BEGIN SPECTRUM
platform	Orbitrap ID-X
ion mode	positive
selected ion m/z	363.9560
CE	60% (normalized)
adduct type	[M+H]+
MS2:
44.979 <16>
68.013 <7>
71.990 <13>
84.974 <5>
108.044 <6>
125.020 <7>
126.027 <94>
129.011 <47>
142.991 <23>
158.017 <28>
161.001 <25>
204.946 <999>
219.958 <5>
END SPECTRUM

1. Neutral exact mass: 362.9489
2. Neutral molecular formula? C11H8BrF2N3O2S
3. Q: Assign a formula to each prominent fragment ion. 204.946 C7H4BrF2+, 129.011 C4H5N2OS+, 126.027 C7H4F2+
4. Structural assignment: c1c(Br)cc(F)c(COc2nsc(N)c2C(N)=O)c1F
5. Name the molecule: 5-Amino-3-((4-bromo-2,6-difluorobenzyl)oxy)isothiazole-4-carboxamide
